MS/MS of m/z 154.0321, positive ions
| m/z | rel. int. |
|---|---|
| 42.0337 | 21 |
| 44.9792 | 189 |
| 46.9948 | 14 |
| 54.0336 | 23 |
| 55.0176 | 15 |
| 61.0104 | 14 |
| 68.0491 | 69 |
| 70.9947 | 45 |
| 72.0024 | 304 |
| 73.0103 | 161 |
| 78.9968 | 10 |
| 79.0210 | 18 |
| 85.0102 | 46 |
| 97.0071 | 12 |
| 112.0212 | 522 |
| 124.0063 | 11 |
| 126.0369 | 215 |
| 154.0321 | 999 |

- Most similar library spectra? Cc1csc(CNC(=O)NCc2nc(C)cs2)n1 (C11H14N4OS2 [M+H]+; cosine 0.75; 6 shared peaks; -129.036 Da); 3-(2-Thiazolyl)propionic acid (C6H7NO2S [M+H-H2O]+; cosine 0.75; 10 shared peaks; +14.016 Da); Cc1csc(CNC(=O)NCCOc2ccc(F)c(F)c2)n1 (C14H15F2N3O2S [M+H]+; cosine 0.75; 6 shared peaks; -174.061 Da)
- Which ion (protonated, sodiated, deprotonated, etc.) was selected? [M+H-H2O]+
- exact_mass_neutral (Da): 171.0354
- Assigned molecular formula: C7H9NO2S
- For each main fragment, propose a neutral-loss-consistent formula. 126.0369 C6H8NS+, 112.0212 C5H6NS+
- Which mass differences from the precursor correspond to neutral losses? CO (carbon monoxide) to 126.0369
- Suggested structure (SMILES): Cc1csc(CCC(=O)O)n1
- Instrument: Orbitrap ID-X
- Collision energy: NCE 20/45/60 merged
